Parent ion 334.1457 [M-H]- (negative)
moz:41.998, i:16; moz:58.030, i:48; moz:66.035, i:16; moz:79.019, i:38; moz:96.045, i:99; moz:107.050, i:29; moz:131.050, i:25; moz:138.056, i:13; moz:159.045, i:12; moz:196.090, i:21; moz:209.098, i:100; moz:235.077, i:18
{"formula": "C21H21NO3", "fragments": "235.077 C16H11O2-; 209.098 C15H13O-; 196.090 C14H12O-; 131.050 C9H7O-; 107.050 C7H7O-; 96.045 C5H6NO-; 79.019 C5H3O-; 58.030 C2H4NO-", "smiles": "Cc1ccc(O)c(C(CC(=O)NCc2ccco2)c2ccccc2)c1", "instrument": "Orbitrap ID-X", "collision_energy": "NCE 60%"}
